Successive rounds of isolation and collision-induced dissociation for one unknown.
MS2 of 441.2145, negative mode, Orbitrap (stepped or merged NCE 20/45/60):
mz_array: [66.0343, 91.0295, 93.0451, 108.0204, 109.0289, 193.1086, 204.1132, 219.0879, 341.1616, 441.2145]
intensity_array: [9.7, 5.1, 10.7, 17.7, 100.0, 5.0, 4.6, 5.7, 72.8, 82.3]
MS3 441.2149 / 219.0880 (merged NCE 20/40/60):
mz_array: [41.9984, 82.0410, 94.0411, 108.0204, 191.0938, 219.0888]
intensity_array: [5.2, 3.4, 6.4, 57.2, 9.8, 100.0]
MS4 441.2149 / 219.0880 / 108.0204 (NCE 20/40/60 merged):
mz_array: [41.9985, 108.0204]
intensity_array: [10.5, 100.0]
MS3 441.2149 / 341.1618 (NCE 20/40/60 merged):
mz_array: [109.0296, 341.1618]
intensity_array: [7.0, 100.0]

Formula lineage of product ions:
C23H29N4O5-, minus C13H18O3 gives C10H11N4O2-, minus C6H9NO gives C4H2N3O-
C23H29N4O5-, minus C5H8O2 gives C18H21N4O3-
adduct: [M-H]-
formula: C23H30N4O5
smiles: CC(C)(C)OC(=O)N1CCCC(C(=O)Nc2cnn(CC3COc4ccccc4O3)c2)C1
